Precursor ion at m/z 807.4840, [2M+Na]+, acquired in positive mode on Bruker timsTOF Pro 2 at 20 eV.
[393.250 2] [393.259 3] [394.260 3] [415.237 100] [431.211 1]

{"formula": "C22H33FN2O3"}
